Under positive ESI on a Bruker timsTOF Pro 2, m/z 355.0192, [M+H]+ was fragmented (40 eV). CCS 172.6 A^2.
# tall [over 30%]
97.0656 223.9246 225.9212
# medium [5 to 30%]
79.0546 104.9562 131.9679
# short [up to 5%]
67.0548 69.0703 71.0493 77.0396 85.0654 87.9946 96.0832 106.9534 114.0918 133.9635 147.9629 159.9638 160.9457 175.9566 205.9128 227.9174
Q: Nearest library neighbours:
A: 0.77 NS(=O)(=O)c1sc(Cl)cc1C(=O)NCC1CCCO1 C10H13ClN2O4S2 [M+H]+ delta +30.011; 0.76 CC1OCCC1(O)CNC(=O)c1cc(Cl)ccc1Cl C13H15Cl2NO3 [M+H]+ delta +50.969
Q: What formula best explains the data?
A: C11H15ClN2O5S2
Q: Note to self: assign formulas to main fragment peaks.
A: 223.9246 C5H3ClNO3S2+, 131.9679 C4H3ClNS+, 97.0656 C6H9O+, 79.0546 C6H7+, 71.0493 C4H7O+
Q: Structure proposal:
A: NS(=O)(=O)c1sc(Cl)cc1C(=O)NCC(O)C1CCCO1
Q: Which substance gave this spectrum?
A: 5-chloro-N-[2-hydroxy-2-(oxolan-2-yl)ethyl]-2-sulfamoylthiophene-3-carboxamide
